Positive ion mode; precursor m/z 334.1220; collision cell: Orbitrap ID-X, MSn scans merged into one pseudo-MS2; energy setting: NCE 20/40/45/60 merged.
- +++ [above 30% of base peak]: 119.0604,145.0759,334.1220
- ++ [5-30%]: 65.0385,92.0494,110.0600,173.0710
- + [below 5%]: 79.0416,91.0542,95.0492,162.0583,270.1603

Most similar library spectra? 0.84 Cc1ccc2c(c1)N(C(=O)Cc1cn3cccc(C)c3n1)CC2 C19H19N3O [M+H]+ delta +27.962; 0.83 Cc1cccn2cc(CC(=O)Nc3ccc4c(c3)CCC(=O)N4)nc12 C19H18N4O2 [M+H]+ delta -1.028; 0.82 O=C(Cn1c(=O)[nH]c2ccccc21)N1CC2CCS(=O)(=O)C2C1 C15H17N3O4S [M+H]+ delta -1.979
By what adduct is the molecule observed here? [M+H]+
Give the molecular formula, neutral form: C16H19N3O3S
Fragment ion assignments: 270.1603 C16H20N3O+; 173.0710 C10H9N2O+; 162.0583 C6H12NO2S+; 145.0759 C9H9N2+; 119.0604 C7H7N2+; 110.0600 C6H8NO+; 92.0494 C6H6N+; 65.0385 C5H5+
Parent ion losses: O2S (sulfur dioxide) to 270.1603
Give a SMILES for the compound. Cc1cccn2cc(CC(=O)N3CC4CS(=O)(=O)CC4C3)nc12
